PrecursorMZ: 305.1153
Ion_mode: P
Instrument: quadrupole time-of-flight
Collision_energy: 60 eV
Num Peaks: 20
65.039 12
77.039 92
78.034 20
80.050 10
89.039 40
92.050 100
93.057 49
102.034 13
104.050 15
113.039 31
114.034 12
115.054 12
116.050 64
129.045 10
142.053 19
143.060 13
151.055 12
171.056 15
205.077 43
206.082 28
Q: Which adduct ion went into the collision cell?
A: [M+H]+
Q: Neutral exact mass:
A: 304.1073
Q: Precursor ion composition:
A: C16H13N6O+
Q: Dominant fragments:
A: 93.057 C6H7N+; 92.050 C6H6N+; 80.050 C5H6N+; 78.034 C5H4N+; 77.039 C6H5+
Q: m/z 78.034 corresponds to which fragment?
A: C5H4N+
Q: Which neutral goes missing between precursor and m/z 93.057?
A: C10H6N5O
Q: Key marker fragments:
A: 77.039 = phenyl
Q: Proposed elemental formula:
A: C16H12N6O
Q: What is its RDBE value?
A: 14
Q: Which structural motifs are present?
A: benzene ring; pyridine; pyrazole
Q: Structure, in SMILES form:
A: O=c1c2cnn(-c3ccccc3)c2nnn1Cc1ccccn1
